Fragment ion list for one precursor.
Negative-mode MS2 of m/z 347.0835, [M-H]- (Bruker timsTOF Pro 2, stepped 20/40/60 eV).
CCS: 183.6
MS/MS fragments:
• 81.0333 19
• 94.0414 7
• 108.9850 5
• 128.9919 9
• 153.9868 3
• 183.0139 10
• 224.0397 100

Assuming [M-H]-, subtracting the adduct gives 347.0835 + 1.0073 = 348.0908 Da for the neutral.
Mass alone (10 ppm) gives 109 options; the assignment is C15H14ClFN6O, error +1.8 ppm, RDBE 11.
Annotated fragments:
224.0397 C10H8ClFN3-, loss of C5H5N3O
128.9919 C6H3ClF-, loss of C9H10N6O
108.9850 C6H2Cl-, loss of C9H11FN6O
94.0414 C4H4N3-, loss of C11H9ClFN3O
Assign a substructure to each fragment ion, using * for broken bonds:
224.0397 *Nc1ccnn1Cc1ccc(Cl)c(F)c1
128.9919 *c1ccc(Cl)c(F)c1
108.9850 *c1ccc(Cl)c(*)c1
94.0414 *Nc1cnn(C)c1
So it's Cn1cc(NC(=O)Nc2ccnn2Cc2ccc(Cl)c(F)c2)cn1, which fits C15H14ClFN6O.
